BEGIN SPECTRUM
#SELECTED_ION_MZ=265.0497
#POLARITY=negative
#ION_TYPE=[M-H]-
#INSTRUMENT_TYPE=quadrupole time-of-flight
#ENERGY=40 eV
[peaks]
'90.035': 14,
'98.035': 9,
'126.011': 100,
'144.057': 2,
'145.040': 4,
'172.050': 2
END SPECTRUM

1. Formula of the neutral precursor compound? C11H11ClN4O2
2. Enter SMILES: Cn1ncn(CC(=O)Nc2ccccc2Cl)c1=O
